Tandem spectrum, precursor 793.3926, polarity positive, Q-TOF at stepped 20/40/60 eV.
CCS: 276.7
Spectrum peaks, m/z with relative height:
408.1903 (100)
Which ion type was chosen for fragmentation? [2M+Na]+. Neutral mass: 385.2002. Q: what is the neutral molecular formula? C21H27N3O4.
